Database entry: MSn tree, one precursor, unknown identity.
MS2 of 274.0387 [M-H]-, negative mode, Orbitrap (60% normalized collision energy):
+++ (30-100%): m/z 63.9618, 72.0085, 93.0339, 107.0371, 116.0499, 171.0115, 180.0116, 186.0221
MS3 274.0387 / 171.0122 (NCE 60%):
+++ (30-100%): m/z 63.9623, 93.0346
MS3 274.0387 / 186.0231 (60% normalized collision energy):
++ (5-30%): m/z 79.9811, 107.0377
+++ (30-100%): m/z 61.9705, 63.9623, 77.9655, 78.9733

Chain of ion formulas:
C10H12NO6S-, minus C3H5NO3 gives C7H7O3S-
C10H12NO6S-, minus C3H4O3 gives C7H8NO3S-
Formula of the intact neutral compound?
C10H13NO6S
Which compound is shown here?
(2R)-3-hydroxy-2-(2-methoxybenzenesulfonamido)propanoic acid
Structure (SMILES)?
COc1ccccc1S(=O)(=O)NC(CO)C(=O)O
